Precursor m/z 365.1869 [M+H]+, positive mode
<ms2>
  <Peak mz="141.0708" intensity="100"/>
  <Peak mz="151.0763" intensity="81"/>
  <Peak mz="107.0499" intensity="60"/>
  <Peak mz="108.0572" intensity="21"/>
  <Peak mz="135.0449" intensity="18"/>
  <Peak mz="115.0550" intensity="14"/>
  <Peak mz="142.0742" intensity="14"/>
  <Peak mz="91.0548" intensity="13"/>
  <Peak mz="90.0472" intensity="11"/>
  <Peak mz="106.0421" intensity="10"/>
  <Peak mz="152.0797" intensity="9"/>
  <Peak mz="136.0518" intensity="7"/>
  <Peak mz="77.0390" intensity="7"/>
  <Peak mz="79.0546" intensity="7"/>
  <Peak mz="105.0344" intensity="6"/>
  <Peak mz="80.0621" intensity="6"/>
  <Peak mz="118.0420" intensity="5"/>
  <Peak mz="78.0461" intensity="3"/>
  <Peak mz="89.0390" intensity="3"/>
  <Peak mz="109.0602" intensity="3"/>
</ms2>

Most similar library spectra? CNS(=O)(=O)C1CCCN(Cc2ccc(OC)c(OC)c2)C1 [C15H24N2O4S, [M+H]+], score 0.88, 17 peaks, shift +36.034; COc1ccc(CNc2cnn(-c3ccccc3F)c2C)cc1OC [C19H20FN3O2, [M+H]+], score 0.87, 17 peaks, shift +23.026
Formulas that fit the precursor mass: C11H27ClF2N6O3 (-1.4 ppm), C22H24N2O3 (+2.6 ppm), C12H22F6N6 (-3.8 ppm); 59 CHNOPSFCl formulas within 10 ppm
Q: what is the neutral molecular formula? C22H24N2O3
Elemental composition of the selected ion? C22H25N2O3+
Q: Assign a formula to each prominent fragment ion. 151.0763 C9H11O2+; 141.0708 C11H9+; 135.0449 C8H7O2+; 107.0499 C7H7O+; 91.0548 C7H7+
Any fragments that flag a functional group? 107.0499 = hydroxybenzyl, 91.0548 = benzyl/tropylium, 77.0390 = phenyl
Which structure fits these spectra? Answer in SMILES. COc1ccc(CNC(=O)N(C)Cc2ccc3ccccc3c2)cc1OC
MS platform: Bruker timsTOF Pro 2
Energy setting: 60 eV
CCS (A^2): 189.5
